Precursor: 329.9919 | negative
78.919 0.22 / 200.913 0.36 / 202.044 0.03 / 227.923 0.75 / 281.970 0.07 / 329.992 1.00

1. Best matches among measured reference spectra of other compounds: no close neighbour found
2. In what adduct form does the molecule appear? [M-H]-
3. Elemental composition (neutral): C11H14BrN3O2S
4. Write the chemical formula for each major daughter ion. 281.970 C10H9BrN3S-, 227.923 C6H3BrN3S-, 78.919 Br-
5. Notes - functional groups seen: alcohol, thiophene, pyrimidine, aryl bromide
6. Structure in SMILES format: CC(CO)(CO)CNc1ncc2scc(Br)c2n1
7. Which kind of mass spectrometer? Bruker timsTOF Pro 2
8. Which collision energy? stepped 20/40/60 eV
9. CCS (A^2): 163.6
